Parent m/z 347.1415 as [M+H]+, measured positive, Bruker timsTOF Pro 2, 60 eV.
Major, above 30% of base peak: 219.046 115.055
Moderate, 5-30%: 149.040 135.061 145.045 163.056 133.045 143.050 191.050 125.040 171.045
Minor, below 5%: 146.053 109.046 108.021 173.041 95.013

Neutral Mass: 346.1329
Diagnostic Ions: 109.046 = fluorobenzyl
Formula: C18H19FN2O4
Groups: amide, lactam, benzene ring, furan, aryl fluoride
Smiles: CC1C(=O)NCCCN1C(=O)c1ccc(COc2ccc(F)cc2)o1
Name: 4-{5-[(4-fluorophenoxy)methyl]furan-2-carbonyl}-3-methyl-1,4-diazepan-2-one
